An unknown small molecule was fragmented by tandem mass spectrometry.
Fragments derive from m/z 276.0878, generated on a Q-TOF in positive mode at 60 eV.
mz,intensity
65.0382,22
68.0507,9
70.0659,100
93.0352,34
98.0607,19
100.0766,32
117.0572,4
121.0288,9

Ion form [M+H-NH3]+; neutral M computed as 276.0878 + 16.0193 = 292.1071.
Formula: C14H16N2O5, +3.9 ppm, RDBE 8 (one of 39 candidates at 10 ppm).
Which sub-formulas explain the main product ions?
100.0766 C5H10NO+, loss of C9H4O4
98.0607 C5H8NO+, loss of C9H6O4
93.0352 C6H5O+, loss of C8H9NO4
70.0659 C4H8N+, loss of C10H6O5; pyrrolinium (proline/pyrrolidine immonium)
65.0382 C5H5+, loss of C9H9NO5
Product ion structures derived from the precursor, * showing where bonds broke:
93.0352 *Oc1ccc(*)cc1
70.0659 *C1CCCN1*
ID: O=C(N)c1ccc(OCC(=O)N2CCCC2C(=O)O)cc1  FORMULA: C14H16N2O5
The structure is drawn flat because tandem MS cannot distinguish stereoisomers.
